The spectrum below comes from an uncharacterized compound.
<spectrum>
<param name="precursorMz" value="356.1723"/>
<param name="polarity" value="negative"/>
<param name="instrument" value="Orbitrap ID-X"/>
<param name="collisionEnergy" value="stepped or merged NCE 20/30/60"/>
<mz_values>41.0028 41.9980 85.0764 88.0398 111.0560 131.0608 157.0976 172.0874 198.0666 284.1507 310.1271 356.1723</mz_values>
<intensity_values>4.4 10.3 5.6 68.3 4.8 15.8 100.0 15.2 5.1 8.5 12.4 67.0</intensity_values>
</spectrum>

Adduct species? [M-H]-
Which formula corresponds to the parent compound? C18H23N5O3
Assigned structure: Cc1ccn(-c2ccccc2NC(=O)N2CCN(C(=O)C(C)O)CC2)n1
